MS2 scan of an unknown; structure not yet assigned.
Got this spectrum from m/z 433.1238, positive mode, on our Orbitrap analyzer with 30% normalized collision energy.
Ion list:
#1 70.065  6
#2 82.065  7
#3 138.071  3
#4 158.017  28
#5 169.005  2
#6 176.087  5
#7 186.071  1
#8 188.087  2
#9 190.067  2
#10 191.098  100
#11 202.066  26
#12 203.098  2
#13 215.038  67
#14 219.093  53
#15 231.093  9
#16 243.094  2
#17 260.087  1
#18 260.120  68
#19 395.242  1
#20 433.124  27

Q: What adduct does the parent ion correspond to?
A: [M+H]+
Q: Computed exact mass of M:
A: 432.1165
Q: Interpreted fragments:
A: 260.120 C14H15FN3O+, 219.093 C12H12FN2O+, 215.038 C9H9ClFN2O+, 191.098 C11H12FN2+, 158.017 C7H6ClFN+
Q: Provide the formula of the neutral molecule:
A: C21H19ClF2N4O2
Q: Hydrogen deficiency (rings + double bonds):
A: 13
Q: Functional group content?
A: amide; lactam; tertiary amine; benzene ring; piperidine; aryl fluoride; aryl chloride
Q: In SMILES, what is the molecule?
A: N(C(=O)CN1CCC2(CC1)N=C(c1cccc(F)c1)C(=O)N2)c1ccc(F)c(Cl)c1
